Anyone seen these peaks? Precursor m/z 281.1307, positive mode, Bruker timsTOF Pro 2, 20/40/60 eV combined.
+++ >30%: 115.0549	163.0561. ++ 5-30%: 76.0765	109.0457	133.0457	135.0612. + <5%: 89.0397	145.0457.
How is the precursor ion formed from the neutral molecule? [M+H]+. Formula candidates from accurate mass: C14H17FN2O3 (+3.9 ppm), C11H22Cl2N4 (+4.5 ppm), C12H25O3PS (-9.9 ppm); 25 CHNOPSFCl formulas within 10 ppm. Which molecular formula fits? C14H17FN2O3. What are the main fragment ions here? 163.0561 C10H8FO+, 135.0612 C9H8F+, 109.0457 C7H6F+. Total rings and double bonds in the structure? 7. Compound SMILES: CC(O)CNC(=O)NC(C)c1cc2cccc(F)c2o1. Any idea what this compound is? 1-[1-(7-fluoro-1-benzofuran-2-yl)ethyl]-3-[(2R)-2-hydroxypropyl]urea.
